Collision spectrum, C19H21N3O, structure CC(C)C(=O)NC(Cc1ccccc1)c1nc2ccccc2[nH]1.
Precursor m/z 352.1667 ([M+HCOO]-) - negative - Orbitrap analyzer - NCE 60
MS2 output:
- weak: 236.1196 214.0988 117.0456 41.9980
- medium: 86.0607
- strong: 219.0929 144.0564
